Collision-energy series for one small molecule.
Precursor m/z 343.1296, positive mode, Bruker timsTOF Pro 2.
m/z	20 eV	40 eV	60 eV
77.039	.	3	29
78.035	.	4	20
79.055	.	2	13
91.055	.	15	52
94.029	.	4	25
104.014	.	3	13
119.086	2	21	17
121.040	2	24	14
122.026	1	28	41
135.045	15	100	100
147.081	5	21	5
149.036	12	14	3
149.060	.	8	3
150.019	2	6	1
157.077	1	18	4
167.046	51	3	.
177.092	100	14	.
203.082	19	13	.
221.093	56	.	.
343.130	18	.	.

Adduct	[M+H]+
Fragments	221.093 C11H13N2O3+, 203.082 C11H11N2O2+, 177.092 C11H13O2+, 167.046 C7H7N2O3+, 157.077 C10H9N2+, 149.036 C7H5N2O2+, 147.081 C10H11O+, 122.026 C6H4NO2+
Formula	C18H18N2O5
Smiles	c12ccc(C(C)(C)CNC(=O)c3cccc(C(=O)O)n3)cc1OCO2
